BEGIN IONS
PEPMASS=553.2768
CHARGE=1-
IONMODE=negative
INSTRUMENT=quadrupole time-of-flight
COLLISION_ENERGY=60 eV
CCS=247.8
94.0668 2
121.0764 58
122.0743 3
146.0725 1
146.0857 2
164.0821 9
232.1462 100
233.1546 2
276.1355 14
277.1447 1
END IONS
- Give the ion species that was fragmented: [2M-H]-
- Chemical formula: C14H19N3O3
- Can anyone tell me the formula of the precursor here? C28H37N6O6-
- Output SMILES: Cc1nc(C)c(C(=O)N2CC(C)C(C(=O)O)C2)nc1C
- What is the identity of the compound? rac-(3R,4R)-4-methyl-1-(3,5,6-trimethylpyrazine-2-carbonyl)pyrrolidine-3-carboxylic acid
